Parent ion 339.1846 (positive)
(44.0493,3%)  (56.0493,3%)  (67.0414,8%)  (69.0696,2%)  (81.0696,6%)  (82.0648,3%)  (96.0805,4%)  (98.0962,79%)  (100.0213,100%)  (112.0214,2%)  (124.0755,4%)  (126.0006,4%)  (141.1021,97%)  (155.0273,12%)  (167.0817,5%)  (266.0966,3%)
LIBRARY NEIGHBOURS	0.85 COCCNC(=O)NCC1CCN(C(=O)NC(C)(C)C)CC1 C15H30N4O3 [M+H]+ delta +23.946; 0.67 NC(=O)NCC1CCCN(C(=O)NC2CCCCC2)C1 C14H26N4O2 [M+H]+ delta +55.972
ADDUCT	[M+H]+
CANDIDATE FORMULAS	C16H26N4O2S (-1.0 ppm), C14H20F2N8 (-1.7 ppm), C24H22N2 (-2.9 ppm), C17H27N2O3P (+4.1 ppm); 16 CHNOPSFCl formulas within 5 ppm
FORMULA	C16H26N4O2S
FRAGMENTS	155.0273 C6H7N2OS+, 141.1021 C7H13N2O+, 100.0213 C4H6NS+, 98.0962 C6H12N+, 67.0414 C4H5N+
SMILES	CC(C)(C)NC(=O)N1CCC(CNC(=O)Nc2cccs2)CC1
INSTRUMENT	Orbitrap ID-X
COLLISION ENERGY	60% (normalized)
